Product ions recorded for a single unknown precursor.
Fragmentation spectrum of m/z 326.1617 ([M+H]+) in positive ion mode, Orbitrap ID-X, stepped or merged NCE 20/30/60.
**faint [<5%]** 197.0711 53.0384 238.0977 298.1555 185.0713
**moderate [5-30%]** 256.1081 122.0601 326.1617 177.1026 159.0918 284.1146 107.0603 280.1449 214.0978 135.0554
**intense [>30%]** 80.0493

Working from [M+H]+: M = 326.1617 - 1.0073 = 325.1544 Da.
Considering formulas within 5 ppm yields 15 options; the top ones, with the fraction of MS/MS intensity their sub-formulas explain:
C9H21ClFN9O +0.8 ppm, 83%
C17H19N5O2 +1.7 ppm, 100%
C12H20ClN9 +4.3 ppm, 76%
Looks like C17H19N5O2 is the answer: fragments fit, +1.7 ppm, RDBE 11.
Fragment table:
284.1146 C14H14N5O2+, loss of propene (C3H6)
135.0554 C7H7N2O+, loss of C10H13N3O
122.0601 C7H8NO+, loss of C10H12N4O
107.0603 C6H7N2+, loss of C11H13N3O2
80.0493 C5H6N+, loss of C12H14N4O2
Structure: c1cc2nnn(C(C)C)c(=O)c2cc1NC(=O)CCn1cccc1 (C17H19N5O2).
